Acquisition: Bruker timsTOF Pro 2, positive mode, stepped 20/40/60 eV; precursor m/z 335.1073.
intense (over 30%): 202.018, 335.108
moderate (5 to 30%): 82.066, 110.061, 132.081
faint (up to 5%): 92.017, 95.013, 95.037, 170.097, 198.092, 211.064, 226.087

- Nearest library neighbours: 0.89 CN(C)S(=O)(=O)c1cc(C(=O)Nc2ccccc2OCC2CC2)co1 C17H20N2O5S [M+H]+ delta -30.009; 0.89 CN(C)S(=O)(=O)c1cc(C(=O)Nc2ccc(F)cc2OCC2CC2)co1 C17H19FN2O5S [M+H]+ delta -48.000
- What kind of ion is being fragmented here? [M+H]+
- Formula: C16H18N2O4S
- Determine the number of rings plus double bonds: 9
- List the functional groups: amide, sulfonamide, benzene ring, furan
- Please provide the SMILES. c1(S(=O)(=O)N(C)C)cc(C(=O)N2CCc3cccc(C)c32)co1
